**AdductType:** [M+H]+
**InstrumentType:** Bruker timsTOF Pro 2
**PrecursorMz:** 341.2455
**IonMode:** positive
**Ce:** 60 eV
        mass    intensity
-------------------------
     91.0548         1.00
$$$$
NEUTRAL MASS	340.2375
FORMULA	C19H28N6
FRAGMENTS	91.0548 C7H7+
DIAGNOSTIC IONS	91.0548 = benzyl/tropylium
SMILES	Cn1nnnc1C(C)NC1CCCC2CN(Cc3ccccc3)CC21
NAME	2-benzyl-N-[1-(1-methyl-1H-1,2,3,4-tetrazol-5-yl)ethyl]-octahydro-1H-isoindol-4-amine
